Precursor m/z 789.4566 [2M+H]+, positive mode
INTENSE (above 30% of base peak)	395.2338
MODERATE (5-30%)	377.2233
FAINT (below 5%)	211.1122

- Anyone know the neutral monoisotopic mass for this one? 394.2256
- Formula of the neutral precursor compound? C24H30N2O3
- Peak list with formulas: 395.2338 C24H31N2O3+, 377.2233 C24H29N2O2+, 211.1122 C15H15O+
- What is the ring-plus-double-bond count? 11
- Structural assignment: COc1ccc(C(Cc2ccccc2)NC(=O)N2CCC(O)(C3CC3)CC2)cc1
- Instrument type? Bruker timsTOF Pro 2
- CE: 20 eV
- CCS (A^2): 271.5
